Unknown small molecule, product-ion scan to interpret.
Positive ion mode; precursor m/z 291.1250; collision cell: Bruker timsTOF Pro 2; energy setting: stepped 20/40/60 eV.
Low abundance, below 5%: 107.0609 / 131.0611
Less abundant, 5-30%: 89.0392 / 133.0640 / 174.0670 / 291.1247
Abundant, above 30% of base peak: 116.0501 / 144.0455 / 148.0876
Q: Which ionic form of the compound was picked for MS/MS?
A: [M+H]+
Q: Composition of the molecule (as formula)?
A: C17H14N4O
Q: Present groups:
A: amide, benzene ring, indole, imidazole
Q: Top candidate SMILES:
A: Cn1c(NC(=O)c2cccc3cc[nH]c23)nc2ccccc21
